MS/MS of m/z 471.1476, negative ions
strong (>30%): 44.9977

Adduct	[M+HCOO]-
Neutral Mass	426.1501
Formula	C24H26O5S
Smiles	Cc1ccc(C2OC(CO)C(O)C(O)C2O)cc1Cc1ccc(-c2ccccc2)s1
Instrument	Orbitrap ID-X
Collision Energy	60% (normalized)
